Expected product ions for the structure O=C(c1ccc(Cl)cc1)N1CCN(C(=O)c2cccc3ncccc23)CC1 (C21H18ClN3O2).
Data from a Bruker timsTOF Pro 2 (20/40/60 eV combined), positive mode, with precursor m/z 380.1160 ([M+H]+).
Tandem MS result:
m/z 158.060: 100
m/z 380.116: 58
m/z 130.065: 27
m/z 138.995: 15
m/z 129.058: 10
m/z 111.000: 6
m/z 156.044: 4
m/z 103.055: 4
